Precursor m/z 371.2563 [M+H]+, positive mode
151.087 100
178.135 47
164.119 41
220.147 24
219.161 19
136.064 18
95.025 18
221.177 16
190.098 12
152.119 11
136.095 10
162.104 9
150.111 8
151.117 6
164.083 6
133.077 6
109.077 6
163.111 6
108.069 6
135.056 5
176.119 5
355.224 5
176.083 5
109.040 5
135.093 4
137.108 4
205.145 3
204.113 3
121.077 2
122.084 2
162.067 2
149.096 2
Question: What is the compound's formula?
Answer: C20H30N6O
Question: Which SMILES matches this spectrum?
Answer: Cc1cc(N2CCN(C(=O)c3cn[nH]c3C(C)(C)C)CC2)nc(C(C)C)n1
Question: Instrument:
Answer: Bruker timsTOF Pro 2
Question: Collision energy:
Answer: 60 eV
Question: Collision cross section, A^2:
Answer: 202.4
